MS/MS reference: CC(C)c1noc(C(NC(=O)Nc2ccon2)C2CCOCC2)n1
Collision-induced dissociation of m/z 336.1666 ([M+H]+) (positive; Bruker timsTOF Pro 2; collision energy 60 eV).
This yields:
>30%: 97.066 [C6H9O+]	111.020 [C4H3N2O2+]
5-30%: 69.071 [C5H9+]	77.040 [C6H5+]	79.055 [C6H7+]	80.051	84.081 [C5H10N+]	85.041 [C3H5N2O+]	94.065 [C6H8N+]	114.092 [C6H12NO+]
<5%: 96.081 [C6H10N+]
